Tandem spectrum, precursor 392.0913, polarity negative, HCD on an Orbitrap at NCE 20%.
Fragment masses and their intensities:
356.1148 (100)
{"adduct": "[M+Cl]-", "neutral_mass": "357.1226", "formula": "C20H15N5O2", "precursor_ion": "C20H15ClN5O2-", "smiles": "C#CCNC(=O)c1cc(-c2cccnc2)nc2c1cnn2Cc1ccco1"}
